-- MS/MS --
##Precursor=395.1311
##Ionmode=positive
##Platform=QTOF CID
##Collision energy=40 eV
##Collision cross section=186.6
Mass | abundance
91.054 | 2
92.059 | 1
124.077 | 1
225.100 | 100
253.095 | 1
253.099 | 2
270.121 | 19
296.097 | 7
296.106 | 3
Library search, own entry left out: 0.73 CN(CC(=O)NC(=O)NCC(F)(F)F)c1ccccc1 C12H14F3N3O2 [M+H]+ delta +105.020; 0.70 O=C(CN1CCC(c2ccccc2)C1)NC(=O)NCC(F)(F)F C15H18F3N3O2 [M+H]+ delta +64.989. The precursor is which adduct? [M+Na]+. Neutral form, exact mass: 372.1409. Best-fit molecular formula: C16H19F3N4O3. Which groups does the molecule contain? amide; imide; aniline nitrogen; urea; benzene ring; trifluoromethyl. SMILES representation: Cc1ccc(C(=O)NC2CC2)cc1NCC(=O)NC(=O)NCC(F)(F)F.
